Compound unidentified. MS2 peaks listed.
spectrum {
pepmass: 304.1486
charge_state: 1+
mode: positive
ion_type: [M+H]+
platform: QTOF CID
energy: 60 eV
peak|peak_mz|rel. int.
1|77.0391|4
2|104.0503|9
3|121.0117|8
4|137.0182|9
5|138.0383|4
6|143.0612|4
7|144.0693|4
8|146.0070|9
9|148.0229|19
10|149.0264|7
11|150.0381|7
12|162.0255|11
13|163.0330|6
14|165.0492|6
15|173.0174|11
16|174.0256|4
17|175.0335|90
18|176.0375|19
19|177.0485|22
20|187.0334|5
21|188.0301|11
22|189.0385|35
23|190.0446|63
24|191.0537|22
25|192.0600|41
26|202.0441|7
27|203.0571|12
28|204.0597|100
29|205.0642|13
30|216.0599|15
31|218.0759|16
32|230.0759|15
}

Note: [M+H]+ assumed; M = 304.1486 - 1.0073 = 303.1413 Da.
29 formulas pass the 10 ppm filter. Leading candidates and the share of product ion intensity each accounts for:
C16H21N3OS +2.6 ppm, 92%
C15H23ClFNO2 +3.9 ppm, 75%
C13H19F2N3O3 +6.2 ppm, 82%
C16H21N3OS accounts for the largest share of fragment intensity and is selected (+2.6 ppm, RDBE 8).
Key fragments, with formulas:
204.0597 C10H10N3S+, loss of C6H12O
192.0600 C9H10N3S+, loss of C7H12O
190.0446 C9H8N3S+, loss of C7H14O
177.0485 C9H9N2S+, loss of C7H13NO
175.0335 C9H7N2S+, loss of C7H15NO
These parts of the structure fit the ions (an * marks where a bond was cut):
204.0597 *CN(*)c1ncnc2sc3c(c12)CCC3
192.0600 *N(*)c1ncnc2sc3c(c12)CCC3
190.0446 *N(*)c1ncnc2sc3c(c12)CCC3
177.0485 *c1ncnc2sc3c(c12)CCC3
Assigned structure OCCC1CCCCN1c1ncnc2sc3c(c12)CCC3; molecular formula C16H21N3OS.
